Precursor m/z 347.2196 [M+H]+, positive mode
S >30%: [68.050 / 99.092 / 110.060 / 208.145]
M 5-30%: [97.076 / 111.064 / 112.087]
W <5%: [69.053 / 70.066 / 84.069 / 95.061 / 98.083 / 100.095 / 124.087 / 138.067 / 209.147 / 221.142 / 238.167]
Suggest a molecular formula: C17H26N6O2
Annotation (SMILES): Cc1cc(NC(=O)CN2CCN(Cc3c(C)noc3C)CC2)n(C)n1
Identify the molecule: 2-{4-[(3,5-dimethyl-1,2-oxazol-4-yl)methyl]piperazin-1-yl}-N-(1,3-dimethyl-1H-pyrazol-5-yl)acetamide
Which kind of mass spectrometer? Bruker timsTOF Pro 2
Which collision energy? 40 eV
CCS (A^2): 194.6
